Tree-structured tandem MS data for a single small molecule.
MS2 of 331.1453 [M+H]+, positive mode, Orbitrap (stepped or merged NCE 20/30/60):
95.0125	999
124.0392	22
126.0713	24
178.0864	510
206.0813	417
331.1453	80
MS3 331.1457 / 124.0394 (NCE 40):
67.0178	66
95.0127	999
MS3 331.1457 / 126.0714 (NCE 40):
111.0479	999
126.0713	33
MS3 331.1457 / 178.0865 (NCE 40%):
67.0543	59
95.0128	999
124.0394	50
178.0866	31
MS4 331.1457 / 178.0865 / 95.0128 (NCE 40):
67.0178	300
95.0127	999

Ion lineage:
C18H20FN2O3+, minus C12H14FNO gives C6H6NO2+
C18H20FN2O3+, minus C11H11NO3 gives C7H9FN+
C18H20FN2O3+, minus C8H8FNO gives C10H12NO2+, minus C5H9N gives C5H3O2+
Formula	C18H19FN2O3
Smiles	C1CC(C(=O)N(C)c2ccccc2F)CCN1C(=O)c1ccoc1
